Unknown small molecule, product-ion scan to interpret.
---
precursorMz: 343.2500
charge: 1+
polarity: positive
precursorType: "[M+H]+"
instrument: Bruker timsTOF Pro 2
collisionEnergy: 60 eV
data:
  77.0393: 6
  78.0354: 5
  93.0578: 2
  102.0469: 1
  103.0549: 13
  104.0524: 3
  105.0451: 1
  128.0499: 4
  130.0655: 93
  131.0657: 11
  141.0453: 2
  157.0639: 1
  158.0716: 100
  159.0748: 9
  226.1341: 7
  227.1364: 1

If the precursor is [M+H]+, then M = 343.2500 - 1.0073 = 342.2427 Da.
Candidates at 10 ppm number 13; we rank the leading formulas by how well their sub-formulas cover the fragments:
C20H30N4O +2.2 ppm, 91%
C13H27FN10 +6.7 ppm, 18%
C17H34N4OS -7.6 ppm, 11%
C17H31FN4O2 -1.1 ppm, 6%
Top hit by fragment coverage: C20H30N4O [+2.2 ppm, RDBE 8]
Formulas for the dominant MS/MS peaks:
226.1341 C14H16N3+, loss of C6H15NO
158.0716 C9H8N3+, loss of C11H23NO
130.0655 C9H8N+, loss of C11H23N3O
128.0499 C9H6N+, loss of C11H25N3O
78.0354 C5H4N+, loss of C15H27N3O
The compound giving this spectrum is 1-({[1-cyclopentyl-3-(pyridin-2-yl)-1H-pyrazol-4-yl]methyl}amino)-2-methylpentan-2-ol, C20H30N4O, SMILES CCCC(C)(O)CNCc1cn(C2CCCC2)nc1-c1ccccn1.
